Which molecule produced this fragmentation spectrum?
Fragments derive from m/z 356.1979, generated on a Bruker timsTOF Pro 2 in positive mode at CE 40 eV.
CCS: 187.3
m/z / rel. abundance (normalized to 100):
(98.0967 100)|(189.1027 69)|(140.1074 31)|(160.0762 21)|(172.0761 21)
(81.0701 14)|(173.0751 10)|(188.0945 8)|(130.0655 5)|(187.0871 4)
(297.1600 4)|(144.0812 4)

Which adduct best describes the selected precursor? [M+H]+. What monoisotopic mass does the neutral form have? 355.1896. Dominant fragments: 189.1027 C11H13N2O+; 140.1074 C8H14NO+; 98.0967 C6H12N+. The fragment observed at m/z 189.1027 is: C11H13N2O+. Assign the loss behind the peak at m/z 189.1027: C9H13NO2. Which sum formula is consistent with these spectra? C20H25N3O3. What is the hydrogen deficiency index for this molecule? 10. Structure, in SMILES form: COc1cc(CNC(=O)C(NC(C)=O)C2CCCC2)c2ccccc2n1.
